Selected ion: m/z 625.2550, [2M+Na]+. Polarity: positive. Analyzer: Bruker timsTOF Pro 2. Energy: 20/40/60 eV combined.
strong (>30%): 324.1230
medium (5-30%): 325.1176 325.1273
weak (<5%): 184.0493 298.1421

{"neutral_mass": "301.1339", "formula": "C15H16FN5O", "fragments": "324.1230 C15H16FN5NaO+"}
